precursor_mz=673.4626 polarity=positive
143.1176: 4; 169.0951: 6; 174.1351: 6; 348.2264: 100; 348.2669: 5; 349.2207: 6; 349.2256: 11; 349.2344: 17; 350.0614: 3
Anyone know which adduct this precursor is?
[2M+Na]+
So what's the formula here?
C17H31N3O3
SMILES:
CC(=O)N1CCC(NC(=O)NCCOC2CCCCC2C)CC1
Instrument:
Bruker timsTOF Pro 2
Which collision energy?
60 eV
Collision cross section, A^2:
257.0
